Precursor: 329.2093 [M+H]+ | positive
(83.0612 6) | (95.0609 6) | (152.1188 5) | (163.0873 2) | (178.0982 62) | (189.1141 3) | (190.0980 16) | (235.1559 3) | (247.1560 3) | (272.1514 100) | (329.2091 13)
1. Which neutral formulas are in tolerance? C9H26ClFN10 (+1.8 ppm), C15H29N4O2P (-2.4 ppm), C17H24N6O (+2.6 ppm), C17H32N2S2 (+4.1 ppm), C12H30FN4O3P (-5.9 ppm); 25 CHNOPSFCl formulas within 10 ppm
2. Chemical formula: C17H24N6O
3. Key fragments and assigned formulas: 272.1514 C14H18N5O+; 190.0980 C10H12N3O+; 178.0982 C9H12N3O+
4. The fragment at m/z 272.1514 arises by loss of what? C3H7N
5. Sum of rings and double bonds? 9
6. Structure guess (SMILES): Cc1c[nH]nc1CNC1CCC(=O)N(C2CC2)C1c1nccn1C
7. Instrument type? Bruker timsTOF Pro 2
8. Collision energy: 20 eV
9. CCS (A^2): 175.1
